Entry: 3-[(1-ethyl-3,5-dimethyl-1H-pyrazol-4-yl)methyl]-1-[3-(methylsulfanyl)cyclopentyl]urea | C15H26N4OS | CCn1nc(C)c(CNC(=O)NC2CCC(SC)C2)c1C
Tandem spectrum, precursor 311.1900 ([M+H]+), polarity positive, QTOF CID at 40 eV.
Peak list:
```text
97.0765;6
109.0765;41
125.1078;28
137.1079;100
152.0830;3
180.1138;35
```
Ion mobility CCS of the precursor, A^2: 183.6
